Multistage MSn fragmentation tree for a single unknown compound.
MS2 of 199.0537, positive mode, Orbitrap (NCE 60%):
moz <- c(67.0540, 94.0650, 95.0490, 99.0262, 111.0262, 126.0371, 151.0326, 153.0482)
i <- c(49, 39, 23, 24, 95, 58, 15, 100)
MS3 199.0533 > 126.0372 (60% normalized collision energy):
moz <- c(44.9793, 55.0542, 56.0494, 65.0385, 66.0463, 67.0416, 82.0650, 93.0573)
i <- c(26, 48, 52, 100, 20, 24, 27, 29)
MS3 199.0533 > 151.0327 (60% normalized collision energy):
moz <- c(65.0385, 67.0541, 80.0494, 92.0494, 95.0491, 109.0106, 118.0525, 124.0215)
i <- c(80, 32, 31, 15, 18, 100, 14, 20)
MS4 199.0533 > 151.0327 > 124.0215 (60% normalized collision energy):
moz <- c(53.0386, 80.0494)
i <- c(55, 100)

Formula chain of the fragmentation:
C8H11N2O2S+ -(C2H3NO2)-> C6H8NS+
C8H11N2O2S+ -(CH4O2)-> C7H7N2S+ -(CHN)-> C6H6NS+
adduct	[M+H]+
formula	C8H10N2O2S
smiles	c12nc(N)sc1CCCC2C(=O)O
